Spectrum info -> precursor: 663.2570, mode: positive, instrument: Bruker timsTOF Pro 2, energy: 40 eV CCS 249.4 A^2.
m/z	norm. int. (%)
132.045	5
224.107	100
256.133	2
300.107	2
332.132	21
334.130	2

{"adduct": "[2M+H]+", "formula": "C18H21NO3S", "precursor_ion": "C36H43N2O6S2+", "smiles": "c1c(C)cccc1C(=O)Nc1cccc(CS(=O)CCOC)c1", "name": "N-{3-[(2-methoxyethanesulfinyl)methyl]phenyl}-3-methylbenzamide"}
